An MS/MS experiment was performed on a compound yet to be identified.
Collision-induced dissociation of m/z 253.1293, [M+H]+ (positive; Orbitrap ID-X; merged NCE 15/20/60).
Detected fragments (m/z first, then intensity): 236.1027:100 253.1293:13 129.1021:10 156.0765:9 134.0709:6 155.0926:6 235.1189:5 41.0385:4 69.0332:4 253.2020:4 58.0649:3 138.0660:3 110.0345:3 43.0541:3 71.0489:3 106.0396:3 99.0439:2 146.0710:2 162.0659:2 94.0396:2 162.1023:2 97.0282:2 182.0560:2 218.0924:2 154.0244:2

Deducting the [M+H]+ adduct from the precursor gives 253.1293 - 1.0073 = 252.1220 Da.
Got 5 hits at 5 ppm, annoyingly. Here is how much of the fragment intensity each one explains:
C9H18F2N4S 0.0 ppm, 63%
C11H16N4O3 -0.9 ppm, 99%
C6H17ClN8O +2.5 ppm, 17%
The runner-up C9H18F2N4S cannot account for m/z 155.0926, which C11H16N4O3 explains as C6H11N4O+.
Top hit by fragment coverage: C11H16N4O3 [-0.9 ppm, RDBE 6]
Going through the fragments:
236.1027 C11H14N3O3+, loss of ammonia (H3N)
235.1189 C11H15N4O2+, loss of water (H2O)
155.0926 C6H11N4O+, loss of C5H6O2
134.0709 C7H8N3+, loss of C4H9NO3
41.0385 C3H5+, loss of C8H12N4O3
Candidate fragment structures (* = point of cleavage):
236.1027 *C(=O)c1nn(CC)cc1NC(=O)C1CCOC1
235.1189 *CCC(C*)C(=O)Nc1cn(CC)nc1C(N)=O
155.0926 *Nc1cn(CC)nc1C(N)=O
All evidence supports C11H16N4O3 with the connectivity NC(=O)c1nn(CC)cc1NC(=O)C1CCOC1.
